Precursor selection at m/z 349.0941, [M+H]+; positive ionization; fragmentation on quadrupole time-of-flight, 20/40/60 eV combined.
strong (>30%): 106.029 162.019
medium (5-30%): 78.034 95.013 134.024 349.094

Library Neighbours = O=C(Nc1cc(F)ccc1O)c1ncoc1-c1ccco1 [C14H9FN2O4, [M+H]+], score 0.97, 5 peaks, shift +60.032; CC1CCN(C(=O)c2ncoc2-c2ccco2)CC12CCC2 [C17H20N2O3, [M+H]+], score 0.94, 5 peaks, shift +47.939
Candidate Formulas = C18H12N4O4 (+2.8 ppm), C14H20O8S (-3.1 ppm), C12H19F3O6S (+4.0 ppm), C10H23Cl2N4O3P (-4.8 ppm); 105 CHNOPSFCl formulas within 10 ppm
Formula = C18H12N4O4
Fragments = 162.019 C8H4NO3+; 134.024 C7H4NO2+; 106.029 C6H4NO+; 78.034 C5H4N+
Smiles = O=C(Nc1ccc(Oc2ncccn2)cc1)c1ncoc1-c1ccco1
